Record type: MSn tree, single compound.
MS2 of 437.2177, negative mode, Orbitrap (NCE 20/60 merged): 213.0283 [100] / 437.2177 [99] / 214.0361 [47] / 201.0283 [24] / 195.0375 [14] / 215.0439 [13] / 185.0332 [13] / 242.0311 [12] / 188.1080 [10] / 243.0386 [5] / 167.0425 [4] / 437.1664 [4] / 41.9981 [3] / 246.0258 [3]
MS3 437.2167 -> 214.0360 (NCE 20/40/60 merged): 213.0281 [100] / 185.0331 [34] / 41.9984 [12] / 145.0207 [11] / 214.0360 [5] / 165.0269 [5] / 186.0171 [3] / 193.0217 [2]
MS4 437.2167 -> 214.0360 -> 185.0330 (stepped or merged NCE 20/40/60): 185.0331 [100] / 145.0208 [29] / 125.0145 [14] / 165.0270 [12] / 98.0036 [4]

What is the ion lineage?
C22H28F3N4O2- -(C13H23N2O)-> C9H5F3N2O- -(CHO)-> C8H4F3N2-
Q: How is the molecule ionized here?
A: [M-H]-
Q: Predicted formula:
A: C22H29F3N4O2
Q: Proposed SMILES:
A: C1C(=O)Nc2cc(C(F)(F)F)ccc2N1C(=O)C(C)N1CCCC2(CCN(C)CC2)C1
